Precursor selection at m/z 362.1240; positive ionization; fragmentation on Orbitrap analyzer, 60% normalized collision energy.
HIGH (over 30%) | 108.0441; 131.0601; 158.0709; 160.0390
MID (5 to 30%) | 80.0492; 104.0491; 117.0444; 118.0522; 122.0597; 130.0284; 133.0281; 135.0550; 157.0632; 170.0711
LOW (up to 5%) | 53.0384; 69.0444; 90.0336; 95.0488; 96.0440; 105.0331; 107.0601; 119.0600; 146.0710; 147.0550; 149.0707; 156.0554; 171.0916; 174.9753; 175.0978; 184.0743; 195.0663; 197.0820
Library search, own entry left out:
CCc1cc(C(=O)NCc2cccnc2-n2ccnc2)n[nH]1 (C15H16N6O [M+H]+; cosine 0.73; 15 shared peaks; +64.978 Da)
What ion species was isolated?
[M+H]+
Neutral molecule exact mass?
361.1175
Top-ranked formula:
C19H15N5O3
Index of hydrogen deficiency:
15
Structure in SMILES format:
O=C(CN1C(=O)c2ccccc2C1=O)NCc1cccnc1-n1ccnc1
